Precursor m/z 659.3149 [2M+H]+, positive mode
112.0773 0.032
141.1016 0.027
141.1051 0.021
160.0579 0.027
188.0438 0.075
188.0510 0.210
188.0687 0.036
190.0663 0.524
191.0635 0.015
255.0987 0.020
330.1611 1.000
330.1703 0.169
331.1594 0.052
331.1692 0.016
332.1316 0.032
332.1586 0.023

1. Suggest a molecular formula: C18H20FN3O2
2. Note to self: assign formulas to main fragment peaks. 330.1611 C18H21FN3O2+; 190.0663 C11H9FNO+; 188.0510 C11H7FNO+; 112.0773 C6H10NO+
3. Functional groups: amide, tertiary amine, benzene ring, pyridine, morpholine, pyrrolidine, aryl fluoride
4. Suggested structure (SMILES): Cc1nc2cc(F)ccc2cc1C(=O)N1CC2OCCN(C)C2C1
5. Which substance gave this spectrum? 3-[(4aS,7aR)-4-methyl-octahydropyrrolo[3,4-b][1,4]oxazine-6-carbonyl]-7-fluoro-2-methylquinoline
6. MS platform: Bruker timsTOF Pro 2
7. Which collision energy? 60 eV
